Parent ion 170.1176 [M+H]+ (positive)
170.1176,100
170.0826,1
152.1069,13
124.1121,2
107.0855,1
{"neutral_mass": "169.1103", "formula": "C9H15NO2", "groups": "carboxylic acid, secondary amine, pyrrolidine", "smiles": "O=C(O)C1CCC2CCNC2C1", "instrument": "Orbitrap ID-X", "collision_energy": "NCE 20"}
